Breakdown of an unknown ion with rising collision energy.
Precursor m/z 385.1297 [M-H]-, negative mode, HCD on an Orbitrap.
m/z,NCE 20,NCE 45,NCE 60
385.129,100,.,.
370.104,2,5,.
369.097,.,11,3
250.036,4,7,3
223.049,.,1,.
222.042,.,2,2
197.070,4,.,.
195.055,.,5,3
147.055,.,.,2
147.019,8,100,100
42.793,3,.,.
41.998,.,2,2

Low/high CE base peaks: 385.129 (C22H17N4O3-) / 147.019 (C7H3N2O2-).
{"fragments": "369.097 C21H13N4O3-, 147.019 C7H3N2O2-", "formula": "C22H18N4O3", "smiles": "CN(C)c1ccc(NC(=O)c2cccc(N3C(=O)c4cccnc4C3=O)c2)cc1"}
